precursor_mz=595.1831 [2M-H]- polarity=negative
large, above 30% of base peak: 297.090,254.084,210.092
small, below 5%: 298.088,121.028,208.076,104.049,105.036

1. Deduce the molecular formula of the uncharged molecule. C16H14N2O4
2. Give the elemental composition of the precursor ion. C32H27N4O8-
3. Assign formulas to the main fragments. 297.090 C16H13N2O4-; 254.084 C15H12NO3-; 210.092 C14H12NO-
4. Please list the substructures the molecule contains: carboxylic acid, amide, benzene ring
5. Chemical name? 4-{[carbamoyl(phenyl)methyl]carbamoyl}benzoic acid
6. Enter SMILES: c1(C(=O)NC(C(N)=O)c2ccccc2)ccc(C(=O)O)cc1
7. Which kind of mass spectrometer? Bruker timsTOF Pro 2
8. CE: stepped 20/40/60 eV
9. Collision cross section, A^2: 242.3
